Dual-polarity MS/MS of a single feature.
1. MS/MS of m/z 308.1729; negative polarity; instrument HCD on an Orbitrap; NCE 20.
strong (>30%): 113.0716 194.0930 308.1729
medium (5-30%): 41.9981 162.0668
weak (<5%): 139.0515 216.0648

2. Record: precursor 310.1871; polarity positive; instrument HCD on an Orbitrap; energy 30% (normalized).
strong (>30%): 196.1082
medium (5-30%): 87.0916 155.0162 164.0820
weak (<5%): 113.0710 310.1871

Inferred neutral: 309.1802 from 308.1729 as [M-H]-; 309.1798 from 310.1871 as [M+H]+
1. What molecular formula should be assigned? C14H23N5O3
2. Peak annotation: from the [M+H]+ precursor, 196.1082 C9H14N3O2+, 164.0820 C8H10N3O+, 87.0916 C4H11N2+
3. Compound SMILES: COCCn1nc(C)c(NC(=O)N2CCNC(=O)C2C)c1C
4. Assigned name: N-[1-(2-methoxyethyl)-3,5-dimethyl-1H-pyrazol-4-yl]-2-methyl-3-oxopiperazine-1-carboxamide
